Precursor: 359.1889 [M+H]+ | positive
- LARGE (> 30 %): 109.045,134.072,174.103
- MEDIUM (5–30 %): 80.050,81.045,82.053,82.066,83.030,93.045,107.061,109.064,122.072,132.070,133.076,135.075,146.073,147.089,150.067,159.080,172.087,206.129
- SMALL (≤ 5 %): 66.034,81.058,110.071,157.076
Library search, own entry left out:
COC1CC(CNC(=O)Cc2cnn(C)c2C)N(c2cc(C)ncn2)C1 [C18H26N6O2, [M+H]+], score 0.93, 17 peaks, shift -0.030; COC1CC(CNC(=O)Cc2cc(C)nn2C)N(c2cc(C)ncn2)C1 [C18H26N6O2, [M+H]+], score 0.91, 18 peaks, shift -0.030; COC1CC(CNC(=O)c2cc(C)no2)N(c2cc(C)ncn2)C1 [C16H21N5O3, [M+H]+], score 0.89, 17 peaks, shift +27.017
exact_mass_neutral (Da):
358.1805
Molecular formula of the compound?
C19H23FN4O2
Write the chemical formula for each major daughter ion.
174.103 C10H12N3+, 134.072 C7H8N3+, 109.045 C7H6F+
Structure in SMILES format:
COC1CC(CNC(=O)Cc2ccccc2F)N(c2cc(C)ncn2)C1
Instrument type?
Bruker timsTOF Pro 2
CE:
60 eV
Collision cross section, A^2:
185.5
